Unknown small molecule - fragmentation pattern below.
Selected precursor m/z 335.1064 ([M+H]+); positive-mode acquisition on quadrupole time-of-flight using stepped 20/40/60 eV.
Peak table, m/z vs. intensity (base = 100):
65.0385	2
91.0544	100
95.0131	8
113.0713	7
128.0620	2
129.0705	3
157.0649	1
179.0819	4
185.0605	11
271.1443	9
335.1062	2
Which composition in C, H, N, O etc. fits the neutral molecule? C16H18N2O4S
Predicted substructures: amide, sulfonamide, benzene ring, piperazine, furan
SMILES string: O=C(c1ccoc1)N1CCN(S(=O)(=O)Cc2ccccc2)CC1
